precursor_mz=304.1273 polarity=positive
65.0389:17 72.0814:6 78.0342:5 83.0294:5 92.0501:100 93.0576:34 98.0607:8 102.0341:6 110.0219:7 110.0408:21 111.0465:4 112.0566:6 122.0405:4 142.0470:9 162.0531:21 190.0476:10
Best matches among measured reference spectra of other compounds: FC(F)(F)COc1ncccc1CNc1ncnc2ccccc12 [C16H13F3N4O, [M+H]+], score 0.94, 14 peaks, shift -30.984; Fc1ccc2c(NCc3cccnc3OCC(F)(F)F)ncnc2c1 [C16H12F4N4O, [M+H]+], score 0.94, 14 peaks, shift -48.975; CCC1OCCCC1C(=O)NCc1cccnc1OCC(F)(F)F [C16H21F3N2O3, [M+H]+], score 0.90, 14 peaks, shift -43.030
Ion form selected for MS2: [M+H]+
Candidate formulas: C13H16F3N3O2 (+1.9 ppm), C10H17F4N3O3 (-1.9 ppm), C12H21ClF3NO2 (-4.2 ppm), C10H17N5O6 (+7.1 ppm); 33 CHNOPSFCl formulas within 10 ppm
State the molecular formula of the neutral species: C13H16F3N3O2
Q: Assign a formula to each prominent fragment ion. 190.0476 C8H7F3NO+, 162.0531 C7H7F3N+, 98.0607 C5H8NO+, 93.0576 C6H7N+, 72.0814 C4H10N+
Any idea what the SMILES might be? O=C(NCc1cccnc1OCC(F)(F)F)N1CCCC1
Instrument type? Bruker timsTOF Pro 2
Collision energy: 60 eV
CCS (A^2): 162.5
